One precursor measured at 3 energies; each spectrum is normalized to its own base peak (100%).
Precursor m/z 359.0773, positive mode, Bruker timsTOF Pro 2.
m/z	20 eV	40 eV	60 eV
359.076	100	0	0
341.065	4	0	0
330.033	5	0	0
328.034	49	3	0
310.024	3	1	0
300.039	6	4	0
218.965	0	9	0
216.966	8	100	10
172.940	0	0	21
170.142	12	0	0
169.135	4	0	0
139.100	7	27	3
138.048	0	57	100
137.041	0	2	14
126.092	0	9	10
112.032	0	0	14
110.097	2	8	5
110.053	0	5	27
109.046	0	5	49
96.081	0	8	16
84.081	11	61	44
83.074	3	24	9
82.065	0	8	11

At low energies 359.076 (C15H21BrFN2O2+) dominates the spectrum; 138.048 (C8H7FO+) does so at high energies.
- Precursor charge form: [M+H]+
- Annotate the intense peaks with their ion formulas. 328.034 C14H16BrFNO2+, 216.966 C8H7BrFO+, 172.940 C6H3BrF+, 170.142 C9H18N2O+, 139.100 C8H13NO+, 138.048 C8H7FO+, 137.041 C8H6FO+, 126.092 C7H12NO+
- What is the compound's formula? C15H20BrFN2O2
- Give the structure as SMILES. CNC1CCCN(C(=O)C(C)Oc2ccc(F)cc2Br)C1
